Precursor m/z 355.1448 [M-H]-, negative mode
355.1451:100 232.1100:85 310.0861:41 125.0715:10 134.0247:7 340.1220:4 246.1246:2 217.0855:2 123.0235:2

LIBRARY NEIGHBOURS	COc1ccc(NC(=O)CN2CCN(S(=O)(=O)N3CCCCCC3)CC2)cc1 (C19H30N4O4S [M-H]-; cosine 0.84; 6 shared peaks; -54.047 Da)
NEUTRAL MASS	356.1518
CANDIDATE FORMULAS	C16H30Cl2O4 (-0.1 ppm), C15H24N4O4S (+0.7 ppm), C18H21ClN6 (+1.3 ppm); 66 CHNOPSFCl formulas within 10 ppm
FORMULA	C15H24N4O4S
NEUTRAL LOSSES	CH3 (a methyl radical) to 340.1220, C2H7N (dimethylamine or ethylamine) to 310.0861
SMILES	C1CN(CC(=O)Nc2ccc(OC)cc2)CCN1S(=O)(=O)N(C)C
INSTRUMENT	Bruker timsTOF Pro 2
COLLISION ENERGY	20 eV
CCS	183.5
